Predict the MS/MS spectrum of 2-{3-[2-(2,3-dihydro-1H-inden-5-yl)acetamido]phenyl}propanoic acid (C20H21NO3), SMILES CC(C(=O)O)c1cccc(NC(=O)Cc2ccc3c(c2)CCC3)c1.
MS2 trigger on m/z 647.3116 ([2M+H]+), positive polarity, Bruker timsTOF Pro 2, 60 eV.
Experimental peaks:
120.0776/0.03
120.0817/0.06
122.0953/0.03
129.0708/0.05
131.0862/0.90
148.0751/0.03
157.0670/0.04
166.0878/0.04
278.1545/1.00
CCS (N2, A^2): 255.2
